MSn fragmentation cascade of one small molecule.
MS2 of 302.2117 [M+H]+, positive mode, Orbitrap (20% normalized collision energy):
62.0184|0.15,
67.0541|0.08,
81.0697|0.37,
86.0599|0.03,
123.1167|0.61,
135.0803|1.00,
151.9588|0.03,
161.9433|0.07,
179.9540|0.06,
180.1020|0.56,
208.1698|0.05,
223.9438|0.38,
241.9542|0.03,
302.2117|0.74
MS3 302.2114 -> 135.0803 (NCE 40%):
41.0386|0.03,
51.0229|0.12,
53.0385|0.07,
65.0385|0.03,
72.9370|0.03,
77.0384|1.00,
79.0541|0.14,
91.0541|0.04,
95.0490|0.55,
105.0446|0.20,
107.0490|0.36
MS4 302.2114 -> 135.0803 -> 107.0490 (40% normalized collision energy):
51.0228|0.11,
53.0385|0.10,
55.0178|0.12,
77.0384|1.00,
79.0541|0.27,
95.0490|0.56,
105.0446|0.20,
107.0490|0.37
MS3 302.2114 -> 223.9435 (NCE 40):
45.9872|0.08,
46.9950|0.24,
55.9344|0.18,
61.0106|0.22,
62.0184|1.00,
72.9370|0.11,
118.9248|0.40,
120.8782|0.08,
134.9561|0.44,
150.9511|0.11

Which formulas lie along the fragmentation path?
C19H28NO2+ -(C10H17NO)-> C9H11O+ -(C2H4)-> C7H7O+
1. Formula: C19H27NO2
2. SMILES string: CCC(Oc1ccccc1)C(=O)NC(C)C1CC2CCC1C2
